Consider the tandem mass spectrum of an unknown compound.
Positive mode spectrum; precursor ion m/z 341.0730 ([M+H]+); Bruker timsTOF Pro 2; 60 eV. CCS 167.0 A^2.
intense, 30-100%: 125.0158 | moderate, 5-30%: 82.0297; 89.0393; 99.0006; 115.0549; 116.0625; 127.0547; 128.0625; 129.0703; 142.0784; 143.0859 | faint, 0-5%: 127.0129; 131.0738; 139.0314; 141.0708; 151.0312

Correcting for [M+H]+, the parent compound comes out at 341.0730 - 1.0073 = 340.0657 Da.
Of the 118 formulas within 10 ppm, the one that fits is C15H17ClN2O3S (+2.6 ppm, RDBE 8).
Candidate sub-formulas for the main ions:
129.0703 C10H9+, loss of C5H9ClN2O3S
128.0625 C10H8+, loss of C5H10ClN2O3S
125.0158 C7H6Cl+, loss of C8H12N2O3S; chlorobenzyl
116.0625 C9H8+, loss of C6H10ClN2O3S
115.0549 C9H7+, loss of C6H11ClN2O3S
Suggested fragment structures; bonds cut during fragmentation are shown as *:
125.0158 *C(*)c1cccc(Cl)c1
Verdict: O=S(=O)(Cc1ccon1)N1CCCCC1c1cccc(Cl)c1 (formula C15H17ClN2O3S).
